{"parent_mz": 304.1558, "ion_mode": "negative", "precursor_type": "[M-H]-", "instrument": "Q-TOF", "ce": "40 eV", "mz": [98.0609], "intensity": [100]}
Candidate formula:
C17H23NO4
Precursor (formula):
C17H22NO4-
Inferred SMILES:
CCOc1ccc(CC(CNC(=O)C2CC2C)C(=O)O)cc1
